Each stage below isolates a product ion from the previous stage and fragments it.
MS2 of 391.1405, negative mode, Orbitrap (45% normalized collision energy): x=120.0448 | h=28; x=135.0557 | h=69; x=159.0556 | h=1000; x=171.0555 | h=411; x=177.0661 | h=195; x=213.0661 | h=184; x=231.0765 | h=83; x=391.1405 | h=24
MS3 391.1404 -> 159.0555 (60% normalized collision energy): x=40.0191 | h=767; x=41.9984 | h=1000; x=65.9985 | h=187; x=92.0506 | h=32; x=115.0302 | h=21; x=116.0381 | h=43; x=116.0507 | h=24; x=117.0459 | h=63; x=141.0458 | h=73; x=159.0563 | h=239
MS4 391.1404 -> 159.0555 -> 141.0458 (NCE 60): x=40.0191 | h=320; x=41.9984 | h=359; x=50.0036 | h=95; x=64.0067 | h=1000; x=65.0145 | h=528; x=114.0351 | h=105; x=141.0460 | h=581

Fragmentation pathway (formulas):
C21H19N4O4- -(C12H12N2O3)-> C9H7N2O- -(H2O)-> C9H5N2-
{"adduct": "[M-H]-", "formula": "C21H20N4O4", "smiles": "CN1C(=O)COc2cc(NC(=O)CCCc3nc(=O)c4ccccc4[nH]3)ccc21"}
